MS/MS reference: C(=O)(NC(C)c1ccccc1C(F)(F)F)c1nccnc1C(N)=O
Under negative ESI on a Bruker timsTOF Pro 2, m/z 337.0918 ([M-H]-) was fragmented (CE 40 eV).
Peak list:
145.027 : 100
148.055 : 36
208.089 : 25
144.046 : 21
234.067 : 19
79.031 : 18
265.079 : 14
199.024 : 8
148.014 : 5
104.023 : 3
101.040 : 3
68.995 : 3
121.041 : 3
206.075 : 3
93.044 : 2
Collision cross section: 172.7
